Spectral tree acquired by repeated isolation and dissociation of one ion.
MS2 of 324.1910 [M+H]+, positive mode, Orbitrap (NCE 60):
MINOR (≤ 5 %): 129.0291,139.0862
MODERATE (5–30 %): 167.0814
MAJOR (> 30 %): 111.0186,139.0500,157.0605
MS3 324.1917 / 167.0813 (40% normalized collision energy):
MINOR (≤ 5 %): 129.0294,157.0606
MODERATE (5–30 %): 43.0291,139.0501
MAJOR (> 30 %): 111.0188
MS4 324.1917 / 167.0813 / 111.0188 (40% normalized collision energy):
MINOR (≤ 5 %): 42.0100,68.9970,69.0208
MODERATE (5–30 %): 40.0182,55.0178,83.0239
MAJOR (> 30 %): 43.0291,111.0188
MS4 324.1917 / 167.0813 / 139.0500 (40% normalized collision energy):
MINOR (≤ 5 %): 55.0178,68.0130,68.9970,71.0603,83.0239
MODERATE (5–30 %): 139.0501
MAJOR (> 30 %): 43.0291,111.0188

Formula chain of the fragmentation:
C16H26N3O4+, minus C8H15NO2 gives C8H11N2O2+, minus C4H8 gives C4H3N2O2+
C16H26N3O4+, minus C8H15NO2 gives C8H11N2O2+, minus C2H4 gives C6H7N2O2+
Assigned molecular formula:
C16H25N3O4
Structure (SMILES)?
CCOC(=O)C1CCN(C(=O)c2cn(CC)nc2OCC)CC1
